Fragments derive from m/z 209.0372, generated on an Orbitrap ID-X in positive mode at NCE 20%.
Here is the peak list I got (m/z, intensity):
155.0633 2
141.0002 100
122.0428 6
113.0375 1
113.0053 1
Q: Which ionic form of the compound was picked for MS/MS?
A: [M+H]+
Q: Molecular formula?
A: C9H8N2O2S
Q: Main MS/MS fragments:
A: 141.0002 C6H5O2S+
Q: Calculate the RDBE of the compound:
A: 7
Q: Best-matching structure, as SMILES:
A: O=C(O)c1ccc(Cn2cccn2)s1
